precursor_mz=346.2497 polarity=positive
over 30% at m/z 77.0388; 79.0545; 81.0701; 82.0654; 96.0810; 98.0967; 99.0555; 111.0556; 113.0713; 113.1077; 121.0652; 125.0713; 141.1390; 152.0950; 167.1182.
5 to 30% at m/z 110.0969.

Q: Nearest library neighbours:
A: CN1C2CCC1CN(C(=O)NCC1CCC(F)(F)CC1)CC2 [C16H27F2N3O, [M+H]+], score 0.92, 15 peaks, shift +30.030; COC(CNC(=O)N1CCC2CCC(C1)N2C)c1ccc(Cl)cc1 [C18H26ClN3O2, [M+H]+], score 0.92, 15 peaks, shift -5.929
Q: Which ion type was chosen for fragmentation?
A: [M+H]+
Q: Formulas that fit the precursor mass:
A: C20H31N3O2 (+2.3 ppm), C18H36NO3P (-2.5 ppm), C19H36ClNO2 (-3.0 ppm), C15H31F4N3O (+6.1 ppm), C15H29F2N7 (-8.2 ppm); 14 CHNOPSFCl formulas within 10 ppm
Q: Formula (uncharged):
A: C20H31N3O2
Q: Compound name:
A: 9-methyl-N-{2-[4-(propan-2-yloxy)phenyl]ethyl}-3,9-diazabicyclo[4.2.1]nonane-3-carboxamide
Q: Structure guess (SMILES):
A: CC(C)Oc1ccc(CCNC(=O)N2CCC3CCC(C2)N3C)cc1
Q: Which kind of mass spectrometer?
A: Bruker timsTOF Pro 2
Q: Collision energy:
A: 60 eV
Q: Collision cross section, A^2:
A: 180.7
